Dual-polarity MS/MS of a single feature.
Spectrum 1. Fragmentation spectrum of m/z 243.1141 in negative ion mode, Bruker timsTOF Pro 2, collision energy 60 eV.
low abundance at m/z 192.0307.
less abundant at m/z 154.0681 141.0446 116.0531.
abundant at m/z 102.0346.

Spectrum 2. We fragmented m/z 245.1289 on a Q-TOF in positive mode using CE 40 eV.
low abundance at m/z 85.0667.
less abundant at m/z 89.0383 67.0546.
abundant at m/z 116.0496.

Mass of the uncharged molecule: 244.1214 from 243.1141 as [M-H]-, 244.1216 from 245.1289 as [M+H]+.
Q: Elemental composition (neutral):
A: C14H16N2O2
Q: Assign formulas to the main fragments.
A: from the [M+H]+ precursor, 116.0496 C8H6N+, 89.0383 C7H5+, 67.0546 C5H7+
Q: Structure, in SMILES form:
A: N#Cc1ccc(CNC(=O)C2CCOCC2)cc1
Q: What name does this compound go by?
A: N-[(4-cyanophenyl)methyl]oxane-4-carboxamide
